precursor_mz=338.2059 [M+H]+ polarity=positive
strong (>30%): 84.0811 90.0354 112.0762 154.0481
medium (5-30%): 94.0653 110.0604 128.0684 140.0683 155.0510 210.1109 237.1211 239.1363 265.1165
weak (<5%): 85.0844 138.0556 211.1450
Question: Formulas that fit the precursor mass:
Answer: C15H26F3N3O2 (+2.7 ppm), C18H25F2N3O (+6.1 ppm), C13H25F6N3 (+10.0 ppm); 27 CHNOPSFCl formulas within 10 ppm
Question: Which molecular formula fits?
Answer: C15H26F3N3O2
Question: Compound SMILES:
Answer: C(F)(F)(F)CCN(C)C(=O)C1CCCN(C(=O)NCC(C)C)C1
Question: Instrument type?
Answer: Bruker timsTOF Pro 2
Question: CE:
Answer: 40 eV
Question: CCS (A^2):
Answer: 176.3
